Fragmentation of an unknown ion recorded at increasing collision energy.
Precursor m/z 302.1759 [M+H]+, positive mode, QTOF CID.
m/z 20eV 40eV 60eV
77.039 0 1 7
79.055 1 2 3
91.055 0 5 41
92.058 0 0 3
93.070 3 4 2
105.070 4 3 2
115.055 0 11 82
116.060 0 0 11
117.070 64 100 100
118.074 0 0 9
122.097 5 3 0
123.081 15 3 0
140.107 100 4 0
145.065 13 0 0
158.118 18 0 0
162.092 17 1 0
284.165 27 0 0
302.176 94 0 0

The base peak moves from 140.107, C8H14NO+, at the lowest energy to 117.070, C9H9+, at the highest.
1. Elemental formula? C18H23NO3
2. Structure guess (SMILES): O=C(NC1CC(O)C12CCOCC2)C1Cc2ccccc2C1
3. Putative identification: N-[(1R,3R)-3-hydroxy-7-oxaspiro[3.5]nonan-1-yl]-2,3-dihydro-1H-indene-2-carboxamide
